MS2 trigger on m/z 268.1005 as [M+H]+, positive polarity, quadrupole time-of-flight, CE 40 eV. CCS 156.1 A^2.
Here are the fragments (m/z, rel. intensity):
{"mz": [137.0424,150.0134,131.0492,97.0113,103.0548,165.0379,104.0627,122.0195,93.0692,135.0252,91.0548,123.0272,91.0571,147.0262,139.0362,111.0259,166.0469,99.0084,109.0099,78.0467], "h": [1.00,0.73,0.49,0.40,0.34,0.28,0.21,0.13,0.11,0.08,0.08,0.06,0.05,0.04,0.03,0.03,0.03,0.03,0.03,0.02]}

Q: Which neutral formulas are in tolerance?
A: C13H17NO3S (+1.2 ppm), C8H18ClN5OS (+4.4 ppm), C13H14FNO4 (+9.5 ppm); 17 CHNOPSFCl formulas within 10 ppm
Q: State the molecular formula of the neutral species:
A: C13H17NO3S
Q: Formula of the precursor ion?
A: C13H18NO3S+
Q: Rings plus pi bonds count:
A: 6
Q: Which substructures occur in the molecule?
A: carboxylic acid; amide; thiophene
Q: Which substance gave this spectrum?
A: 2-{N-ethyl-1-[2-(3-methylthiophen-2-yl)cyclopropyl]formamido}acetic acid
Q: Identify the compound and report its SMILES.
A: C1C(C(=O)N(CC)CC(=O)O)C1c1sccc1C
